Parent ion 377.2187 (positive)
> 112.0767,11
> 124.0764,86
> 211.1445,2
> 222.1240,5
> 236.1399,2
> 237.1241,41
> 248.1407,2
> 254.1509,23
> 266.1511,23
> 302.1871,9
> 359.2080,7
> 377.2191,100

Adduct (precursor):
[M+H]+
Write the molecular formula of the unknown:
C19H28N4O4
Report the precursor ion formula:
C19H29N4O4+
Peak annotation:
266.1511 C13H20N3O3+; 237.1241 C12H17N2O3+; 124.0764 C7H10NO+
Can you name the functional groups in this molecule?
amide, methoxy, pyrazole
Please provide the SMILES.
C(COC)n1nc2c(c1C(=O)NCc1oc(CC)nc1C)CC(C)OC2C
MS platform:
Bruker timsTOF Pro 2
CE:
20 eV
Collision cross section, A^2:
198.8
